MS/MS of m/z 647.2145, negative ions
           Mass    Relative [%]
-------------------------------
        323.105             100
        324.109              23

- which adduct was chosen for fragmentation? [2M-H]-
- Which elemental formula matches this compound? C18H16N2O4
- Can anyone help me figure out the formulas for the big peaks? 323.105 C18H15N2O4-
- Rings/DBs: 12
- Which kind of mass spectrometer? Bruker timsTOF Pro 2
- Which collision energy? 20 eV
- CCS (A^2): 233.2
